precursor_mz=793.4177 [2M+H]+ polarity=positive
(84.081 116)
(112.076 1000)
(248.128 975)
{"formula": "C23H28N2O4", "groups": "amide; alcohol; methoxy; secondary amine; benzene ring; pyrrolidine", "smiles": "COc1cc(CNC2c3ccccc3CC2O)ccc1OCC(=O)N1CCCC1", "instrument": "Bruker timsTOF Pro 2", "collision_energy": "60 eV", "ccs": "278.9"}
